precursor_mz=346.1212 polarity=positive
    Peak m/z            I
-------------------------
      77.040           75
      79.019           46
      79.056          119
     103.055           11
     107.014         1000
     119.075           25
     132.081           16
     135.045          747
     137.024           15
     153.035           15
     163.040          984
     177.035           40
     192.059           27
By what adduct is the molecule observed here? [M+H]+. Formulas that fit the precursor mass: C19H20ClNO3 (+2.2 ppm), C13H15N9OS (+5.5 ppm), C14H26ClF2NS2 (-7.0 ppm); 76 CHNOPSFCl formulas within 10 ppm. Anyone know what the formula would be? C19H20ClNO3. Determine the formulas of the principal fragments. 163.040 C9H7O3+; 135.045 C8H7O2+; 107.014 C6H3O2+; 79.056 C6H7+; 77.040 C6H5+. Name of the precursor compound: N-(3-chloro-2,6-diethylphenyl)-2,3-dihydro-1,4-benzodioxine-6-carboxamide. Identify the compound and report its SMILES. C1COc2cc(C(=O)Nc3c(CC)ccc(Cl)c3CC)ccc2O1. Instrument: Bruker timsTOF Pro 2. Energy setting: 60 eV. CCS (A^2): 182.4.
